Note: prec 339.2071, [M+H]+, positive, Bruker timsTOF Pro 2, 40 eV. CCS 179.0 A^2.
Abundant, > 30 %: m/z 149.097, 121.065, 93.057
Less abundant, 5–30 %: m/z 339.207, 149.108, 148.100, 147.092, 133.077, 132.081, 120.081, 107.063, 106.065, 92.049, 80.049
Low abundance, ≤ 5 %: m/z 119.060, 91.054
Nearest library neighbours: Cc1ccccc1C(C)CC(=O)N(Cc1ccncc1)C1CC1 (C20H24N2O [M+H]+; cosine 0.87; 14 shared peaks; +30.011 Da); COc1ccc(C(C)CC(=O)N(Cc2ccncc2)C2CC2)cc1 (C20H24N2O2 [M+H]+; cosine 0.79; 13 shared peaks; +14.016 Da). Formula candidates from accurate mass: C21H26N2O2 (+1.2 ppm), C15H32Cl2N4 (-1.7 ppm), C14H23FN8O (+5.7 ppm), C10H26N8O5 (-8.3 ppm); 30 CHNOPSFCl formulas within 10 ppm. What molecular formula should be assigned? C21H26N2O2. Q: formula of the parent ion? C21H27N2O2+. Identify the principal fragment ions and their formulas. 149.108 C9H13N2+, 149.097 C10H13O+, 148.100 C9H12N2+, 133.077 C8H9N2+, 121.065 C8H9O+, 93.057 C6H7N+, 92.049 C6H6N+, 80.049 C5H6N+. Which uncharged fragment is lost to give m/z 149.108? C12H14O2. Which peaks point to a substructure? 91.054 = benzyl/tropylium. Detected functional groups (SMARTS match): amide, methoxy, benzene ring, pyridine. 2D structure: C(CC)(CC(=O)N(Cc1ccncc1)C1CC1)c1ccc(OC)cc1.
